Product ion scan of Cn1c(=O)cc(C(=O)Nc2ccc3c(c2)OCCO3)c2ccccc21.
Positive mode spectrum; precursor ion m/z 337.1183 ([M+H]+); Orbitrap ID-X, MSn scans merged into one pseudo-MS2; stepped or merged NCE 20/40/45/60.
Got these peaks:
30-100%: m/z 89.038, 95.049, 106.065, 134.060, 158.060, 159.068, 337.118
5-30%: m/z 51.023, 77.038, 79.054, 95.036, 103.054, 130.065, 150.055, 151.063, 160.076, 186.055
0-5%: m/z 105.045, 176.071, 309.123
